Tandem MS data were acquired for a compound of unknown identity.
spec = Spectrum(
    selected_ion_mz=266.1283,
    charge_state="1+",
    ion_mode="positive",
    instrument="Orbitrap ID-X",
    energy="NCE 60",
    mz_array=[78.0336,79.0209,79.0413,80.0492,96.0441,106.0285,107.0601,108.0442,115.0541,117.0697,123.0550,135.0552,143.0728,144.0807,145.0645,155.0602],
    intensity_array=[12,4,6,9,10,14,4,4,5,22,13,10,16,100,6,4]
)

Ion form [M+H]+; neutral M computed as 266.1283 - 1.0073 = 265.1210.
The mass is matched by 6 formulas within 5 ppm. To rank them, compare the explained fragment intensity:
C16H15N3O -1.8 ppm, 98%
C9H12FN9 +4.0 ppm, 75%
C8H17ClFN7 -2.9 ppm, 67%
The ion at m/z 106.0285 discriminates the candidates: C16H15N3O gives C6H4NO+, while C9H12FN9 offers no subformula.
Most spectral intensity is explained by C16H15N3O; it sits at -1.8 ppm with RDBE 11.
Product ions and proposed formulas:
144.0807 C10H10N+, loss of C6H6N2O
143.0728 C10H9N+, loss of C6H7N2O
135.0552 C7H7N2O+, loss of C9H9N
123.0550 C6H7N2O+, loss of C10H9N
115.0541 C9H7+, loss of C7H9N3O
106.0285 C6H4NO+, loss of C10H12N2
80.0492 C5H6N+, loss of C11H10N2O
79.0413 C5H5N+, loss of C11H11N2O
78.0336 C5H4N+, loss of C11H12N2O
Pretty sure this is Nicotredole, C16H15N3O, SMILES c1ccncc1C(=O)NCCc1c[nH]c2ccccc12.
What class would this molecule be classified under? Indoles and derivatives / Indoles
